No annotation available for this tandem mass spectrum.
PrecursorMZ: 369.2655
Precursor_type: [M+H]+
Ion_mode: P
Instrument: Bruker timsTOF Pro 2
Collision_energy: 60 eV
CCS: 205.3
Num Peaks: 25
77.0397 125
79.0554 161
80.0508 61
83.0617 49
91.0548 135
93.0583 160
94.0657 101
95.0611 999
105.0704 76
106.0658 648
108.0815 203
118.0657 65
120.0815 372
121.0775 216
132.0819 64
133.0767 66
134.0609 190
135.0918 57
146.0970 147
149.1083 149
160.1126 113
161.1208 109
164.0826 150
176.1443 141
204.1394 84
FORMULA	C22H32N4O
SMILES	N(CC(C)(C)C)c1cccc(C(=O)N2CCC(c3c[nH]nc3C)CC2)c1C
